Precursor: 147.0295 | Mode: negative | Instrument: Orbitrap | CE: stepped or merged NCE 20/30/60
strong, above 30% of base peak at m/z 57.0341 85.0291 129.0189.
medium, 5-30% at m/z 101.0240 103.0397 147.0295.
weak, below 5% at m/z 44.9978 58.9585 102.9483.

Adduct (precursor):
[M-H]-
What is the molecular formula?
C5H8O5
Class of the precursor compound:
Short-chain hydroxy acids and derivatives
Deduced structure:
O=C(O)CCC(O)C(=O)O
Substance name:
(2S)-2-hydroxypentanedioic acid
